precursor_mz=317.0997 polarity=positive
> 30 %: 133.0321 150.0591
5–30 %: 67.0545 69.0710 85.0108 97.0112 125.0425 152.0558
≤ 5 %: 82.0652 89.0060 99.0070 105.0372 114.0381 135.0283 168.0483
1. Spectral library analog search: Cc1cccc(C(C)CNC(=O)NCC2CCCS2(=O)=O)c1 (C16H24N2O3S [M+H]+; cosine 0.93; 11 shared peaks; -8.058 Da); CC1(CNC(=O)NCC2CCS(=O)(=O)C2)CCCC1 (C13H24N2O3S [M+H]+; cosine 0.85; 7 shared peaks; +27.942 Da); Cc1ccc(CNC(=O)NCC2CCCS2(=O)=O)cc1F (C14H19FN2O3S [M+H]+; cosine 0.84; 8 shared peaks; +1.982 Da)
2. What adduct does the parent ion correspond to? [M+H]+
3. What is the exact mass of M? 316.0915
4. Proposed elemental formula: C13H20N2O3S2
5. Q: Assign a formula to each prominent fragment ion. 150.0591 C5H12NO2S+; 133.0321 C5H9O2S+; 125.0425 C7H9S+; 105.0372 C4H9OS+; 97.0112 C5H5S+; 85.0108 C4H5S+; 69.0710 C5H9+; 67.0545 C5H7+
6. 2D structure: CC(CNC(=O)NCC1CCCS1(=O)=O)c1cccs1
7. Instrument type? Bruker timsTOF Pro 2
8. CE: 40 eV
9. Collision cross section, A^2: 164.1
